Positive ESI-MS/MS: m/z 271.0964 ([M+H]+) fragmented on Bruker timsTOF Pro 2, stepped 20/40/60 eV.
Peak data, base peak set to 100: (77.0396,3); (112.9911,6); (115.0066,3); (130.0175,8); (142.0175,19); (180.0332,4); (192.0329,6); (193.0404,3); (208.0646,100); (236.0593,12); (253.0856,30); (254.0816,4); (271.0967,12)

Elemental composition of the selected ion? C11H16ClN4O2+. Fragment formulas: 253.0856 C11H14ClN4O+, 236.0593 C11H11ClN3O+, 208.0646 C10H11ClN3+, 142.0175 C5H5ClN3+, 130.0175 C4H5ClN3+. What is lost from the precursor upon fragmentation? H2O (water) to 253.0856. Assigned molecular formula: C11H15ClN4O2. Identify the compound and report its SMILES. NC(=O)CC1(O)CCCN(c2ncc(Cl)cn2)C1.
